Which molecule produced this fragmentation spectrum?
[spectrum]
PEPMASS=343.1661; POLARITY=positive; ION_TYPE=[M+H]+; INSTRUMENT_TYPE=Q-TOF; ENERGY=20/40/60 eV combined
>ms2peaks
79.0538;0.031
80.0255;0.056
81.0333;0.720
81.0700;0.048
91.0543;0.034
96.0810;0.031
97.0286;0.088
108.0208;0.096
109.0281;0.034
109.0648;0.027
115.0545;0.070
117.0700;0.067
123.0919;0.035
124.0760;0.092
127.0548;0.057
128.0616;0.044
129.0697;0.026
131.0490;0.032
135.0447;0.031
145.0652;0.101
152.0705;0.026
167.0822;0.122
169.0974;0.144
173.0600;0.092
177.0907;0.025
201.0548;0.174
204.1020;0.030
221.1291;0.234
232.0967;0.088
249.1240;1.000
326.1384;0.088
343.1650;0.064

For [M+H]+ the neutral molecule weighs 343.1661 - 1.0073 = 342.1588.
Mass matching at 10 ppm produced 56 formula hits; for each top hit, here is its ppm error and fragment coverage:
C12H22N8O2S +0.5 ppm, 100%
C19H22N2O4 +2.5 ppm, 100%
C14H23ClN6O2 +5.0 ppm, 96%
Coverage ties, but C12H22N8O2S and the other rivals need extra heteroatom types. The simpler C19H22N2O4 is right (+2.5 ppm; RDBE 10).
My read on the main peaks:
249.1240 C13H17N2O3+, loss of C6H6O
221.1291 C12H17N2O2+, loss of C7H6O2
201.0548 C12H9O3+, loss of C7H14N2O
173.0600 C11H9O2+, loss of C8H14N2O2
169.0974 C8H13N2O2+, loss of C11H10O2
167.0822 C8H11N2O2+, loss of C11H12O2
145.0652 C10H9O+, loss of C9H14N2O3
108.0208 C6H4O2+, loss of C13H19N2O2
81.0333 C5H5O+, loss of C14H18N2O3
Fragment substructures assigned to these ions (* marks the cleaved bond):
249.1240 *Cc1ccc(C(=O)N2CC(C(N)=O)CCC2C)o1
201.0548 *C(=O)c1ccc(COc2ccccc2)o1
173.0600 *c1ccc(COc2ccccc2)o1
169.0974 *C(=O)N1CC(C(N)=O)CCC1C
Structure: CC1CCC(C(N)=O)CN1C(=O)c1ccc(COc2ccccc2)o1 (C19H22N2O4).
